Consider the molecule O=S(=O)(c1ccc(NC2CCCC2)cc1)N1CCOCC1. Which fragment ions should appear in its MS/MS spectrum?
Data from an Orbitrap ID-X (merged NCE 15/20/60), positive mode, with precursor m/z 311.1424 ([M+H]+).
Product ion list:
strong (>30%): 224.0741 92.0494 108.0444
medium (5-30%): 160.1121 176.1071 69.0698 156.0113 65.0385 243.0799 311.1424 110.0600
weak (<5%): 131.0729 80.0494 86.0599
